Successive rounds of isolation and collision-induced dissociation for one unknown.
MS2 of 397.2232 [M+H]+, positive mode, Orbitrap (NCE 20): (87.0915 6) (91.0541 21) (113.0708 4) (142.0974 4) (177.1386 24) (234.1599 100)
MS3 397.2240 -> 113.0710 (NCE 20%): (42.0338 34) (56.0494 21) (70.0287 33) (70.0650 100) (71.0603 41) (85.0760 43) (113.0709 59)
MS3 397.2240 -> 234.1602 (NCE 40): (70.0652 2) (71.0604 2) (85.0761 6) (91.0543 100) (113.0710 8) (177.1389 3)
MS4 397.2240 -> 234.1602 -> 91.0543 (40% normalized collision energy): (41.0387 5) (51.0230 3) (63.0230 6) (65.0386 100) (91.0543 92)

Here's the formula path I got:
C22H29N4O3+ -(C17H20N2O2)-> C5H9N2O+
C22H29N4O3+ -(C9H9NO2)-> C13H20N3O+ -(C6H13N3O)-> C7H7+
1. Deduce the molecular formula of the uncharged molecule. C22H28N4O3
2. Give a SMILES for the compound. COc1cccc(CNC(=O)N2CCN(C(=O)N(C)Cc3ccccc3)CC2)c1
